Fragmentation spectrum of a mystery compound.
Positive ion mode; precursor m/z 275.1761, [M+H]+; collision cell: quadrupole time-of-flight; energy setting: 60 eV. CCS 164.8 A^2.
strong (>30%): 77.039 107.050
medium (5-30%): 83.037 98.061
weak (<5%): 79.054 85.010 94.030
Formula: C16H22N2O2
Smiles: c1(CC)ncc(CNCc2ccc(OC(C)C)cc2)o1
